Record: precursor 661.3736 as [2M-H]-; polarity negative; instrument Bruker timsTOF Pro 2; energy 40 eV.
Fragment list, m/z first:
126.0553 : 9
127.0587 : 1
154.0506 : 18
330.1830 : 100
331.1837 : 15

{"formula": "C18H25N3O3", "precursor_ion": "C36H49N6O6-", "fragments": "330.1830 C18H24N3O3-; 154.0506 C7H8NO3-; 126.0553 C6H8NO2-", "groups": "carboxylic acid, amide, tertiary amine, aniline nitrogen, benzene ring, piperazine, pyrrolidine", "smiles": "Cc1cccc(N2CCN(C(=O)CN3CCCC3C(=O)O)CC2)c1"}
